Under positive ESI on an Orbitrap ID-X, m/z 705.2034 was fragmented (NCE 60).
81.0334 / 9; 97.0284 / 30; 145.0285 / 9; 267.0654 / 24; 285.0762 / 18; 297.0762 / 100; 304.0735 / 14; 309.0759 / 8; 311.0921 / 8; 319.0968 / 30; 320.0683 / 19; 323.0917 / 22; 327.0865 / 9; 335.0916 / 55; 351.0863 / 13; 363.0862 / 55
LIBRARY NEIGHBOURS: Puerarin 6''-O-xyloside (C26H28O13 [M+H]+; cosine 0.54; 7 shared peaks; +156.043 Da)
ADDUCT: [M+H]+
FORMULA: C33H36O17
FRAGMENTS: 363.0862 C21H15O6+; 335.0916 C20H15O5+; 297.0762 C17H13O5+; 267.0654 C16H11O4+; 97.0284 C5H5O2+
RDBE: 16
CLASS: Phenylpropanoids and polyketides > Flavonoids > Flavonoid glycosides
SMILES: COc1c(C2OCC(OC(C)=O)C(OC(C)=O)C2OC(C)=O)c(O)cc2oc(-c3ccc(OC4OC(CO)C(O)C(O)C4O)cc3)cc(=O)c12
